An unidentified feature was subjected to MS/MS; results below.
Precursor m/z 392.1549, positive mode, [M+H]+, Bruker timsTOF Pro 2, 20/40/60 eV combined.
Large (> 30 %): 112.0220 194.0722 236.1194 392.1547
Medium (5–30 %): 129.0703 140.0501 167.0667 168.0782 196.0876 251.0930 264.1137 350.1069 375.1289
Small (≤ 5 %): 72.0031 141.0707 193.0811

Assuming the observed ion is [M+H]+, M is 392.1549 - 1.0073 = 391.1476 Da.
Against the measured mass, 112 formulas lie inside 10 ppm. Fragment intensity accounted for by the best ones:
C18H22FN5O2S -0.5 ppm, 95%
C18H28ClFNO3P -0.8 ppm, 83%
C19H26N3O2PS -1.8 ppm, 95%
C21H27ClNO2P +2.1 ppm, 95%
C21H21N5OS +2.4 ppm, 95%
Fragment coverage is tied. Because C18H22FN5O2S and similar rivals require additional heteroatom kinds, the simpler C21H21N5OS is chosen (+2.4 ppm; RDBE 14).
Product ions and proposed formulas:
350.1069 C18H16N5OS+, loss of propene (C3H6)
264.1137 C16H14N3O+, loss of C5H8N2S
251.0930 C14H11N4O+, loss of C7H11NS
236.1194 C15H14N3+, loss of C6H8N2OS
196.0876 C12H10N3+, loss of C9H12N2OS
194.0722 C12H8N3+, loss of C9H14N2OS
112.0220 C5H6NS+, loss of C16H16N4O
Fragment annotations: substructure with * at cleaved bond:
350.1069 *n1ncc2c(C(=O)NCc3nc(C)cs3)cc(-c3ccccc3)nc21
264.1137 *C(=O)c1cc(-c2ccccc2)nc2c1cnn2C(C)C
251.0930 *CNC(=O)c1cc(-c2ccccc2)nc2c1cnn2*
236.1194 *c1cc(-c2ccccc2)nc2c1cnn2C(C)C
Structure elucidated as Cc1csc(CNC(=O)c2cc(-c3ccccc3)nc3c2cnn3C(C)C)n1; its formula is C21H21N5OS.
